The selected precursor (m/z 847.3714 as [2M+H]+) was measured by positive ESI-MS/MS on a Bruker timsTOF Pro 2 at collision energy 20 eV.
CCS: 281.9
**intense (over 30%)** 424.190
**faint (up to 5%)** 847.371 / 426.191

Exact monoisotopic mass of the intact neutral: 423.1828. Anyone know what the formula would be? C20H29N3O5S. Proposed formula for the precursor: C40H59N6O10S2+. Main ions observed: 424.190 C20H30N3O5S+. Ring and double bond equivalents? 8.
